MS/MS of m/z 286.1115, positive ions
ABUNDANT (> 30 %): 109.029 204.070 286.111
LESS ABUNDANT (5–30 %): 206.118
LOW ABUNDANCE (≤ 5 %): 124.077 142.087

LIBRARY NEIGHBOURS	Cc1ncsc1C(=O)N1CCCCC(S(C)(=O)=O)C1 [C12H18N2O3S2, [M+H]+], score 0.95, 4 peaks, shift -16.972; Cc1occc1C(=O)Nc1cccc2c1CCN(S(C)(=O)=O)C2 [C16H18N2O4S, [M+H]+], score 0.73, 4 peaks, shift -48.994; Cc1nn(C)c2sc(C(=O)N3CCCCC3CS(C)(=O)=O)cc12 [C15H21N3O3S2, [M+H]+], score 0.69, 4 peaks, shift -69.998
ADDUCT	[M+H]+
FORMULA	C13H19NO4S
SMILES	C1CC(S(C)(=O)=O)CCN(C(=O)c2ccc(C)o2)C1
INSTRUMENT	Bruker timsTOF Pro 2
COLLISION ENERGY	20/40/60 eV combined
CCS	158.7
